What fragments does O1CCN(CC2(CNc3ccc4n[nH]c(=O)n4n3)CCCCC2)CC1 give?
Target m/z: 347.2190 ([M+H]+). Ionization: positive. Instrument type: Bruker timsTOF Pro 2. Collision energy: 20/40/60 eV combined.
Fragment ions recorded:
67.0543 49
79.0291 59
96.0558 43
100.0761 70
109.1015 70
136.0626 61
152.0573 109
164.0574 510
204.1502 136
232.1559 76
260.1511 326
347.2196 999
Ion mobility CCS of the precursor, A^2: 178.7
